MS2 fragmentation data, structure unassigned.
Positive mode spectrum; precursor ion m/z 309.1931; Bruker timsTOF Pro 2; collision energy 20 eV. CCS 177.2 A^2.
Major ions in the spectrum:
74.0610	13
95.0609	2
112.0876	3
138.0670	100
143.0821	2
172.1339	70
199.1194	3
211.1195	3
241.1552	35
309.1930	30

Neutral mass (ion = [M+H]+): 309.1931 - 1.0073 = 308.1858 Da.
Note: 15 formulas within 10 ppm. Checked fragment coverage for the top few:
C12H25FN4O4 -0.5 ppm, 83%
C13H29N2O4P -2.2 ppm, 84%
C14H29ClN2O3 -2.7 ppm, 82%
C15H24N4O3 +3.2 ppm, 100%
Fragments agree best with C15H24N4O3, which has 6 rings plus double bonds and a +3.2 ppm error.
Breaking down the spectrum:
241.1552 C12H21N2O3+, loss of C3H4N2
211.1195 C9H15N4O2+, loss of C6H10O
199.1194 C8H15N4O2+, loss of C7H10O
172.1339 C9H18NO2+, loss of C6H7N3O
138.0670 C6H8N3O+, loss of C9H17NO2
74.0610 C3H8NO+, loss of C12H17N3O2
Here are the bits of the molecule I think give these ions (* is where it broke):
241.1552 *CCNC(=O)N1CCOC2(CCOCC2)CC1
211.1195 *CN(CCO*)C(=O)NCCn1cccn1
199.1194 *OCCN(*)C(=O)NCCn1cccn1
172.1339 *N1CCOC2(CCOCC2)CC1
We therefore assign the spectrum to O=C(NCCn1cccn1)N1CCOC2(CCOCC2)CC1, a compound of formula C15H24N4O3.
